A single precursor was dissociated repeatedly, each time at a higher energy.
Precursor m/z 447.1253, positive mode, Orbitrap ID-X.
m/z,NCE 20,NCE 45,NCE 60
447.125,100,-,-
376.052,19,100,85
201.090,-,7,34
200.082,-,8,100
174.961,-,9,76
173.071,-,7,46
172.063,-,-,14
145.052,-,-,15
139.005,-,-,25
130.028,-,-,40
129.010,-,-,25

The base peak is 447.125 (C21H24ClN4O3S+) when the collision energy is low and 200.082 (C11H10N3O+) when it is high.
adduct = [M+H]+
fragments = 376.052 C17H15ClN3O3S+, 200.082 C11H10N3O+, 174.961 C6H4ClO2S+, 173.071 C10H9N2O+, 130.028 C8H4NO+
formula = C21H23ClN4O3S
smiles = O=c1c2ccccc2c(CNS(=O)(=O)c2cccc(Cl)c2)nn1CCN1CCCC1
